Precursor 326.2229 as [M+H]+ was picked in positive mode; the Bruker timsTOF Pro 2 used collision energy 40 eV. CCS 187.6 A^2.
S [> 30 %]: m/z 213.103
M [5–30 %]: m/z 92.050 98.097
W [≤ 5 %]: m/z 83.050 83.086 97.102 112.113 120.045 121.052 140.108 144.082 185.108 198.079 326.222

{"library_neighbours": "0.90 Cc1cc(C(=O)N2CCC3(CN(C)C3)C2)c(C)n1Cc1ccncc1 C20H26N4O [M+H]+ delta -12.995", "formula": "C20H27N3O", "fragments": "213.103 C13H13N2O+; 198.079 C12H10N2O+; 185.108 C12H13N2+; 98.097 C6H12N+; 92.050 C6H6N+", "smiles": "n1ccc(Cn2c(C)cc(C(=O)N3CC(C(C)(C)C)C3)c2C)cc1"}
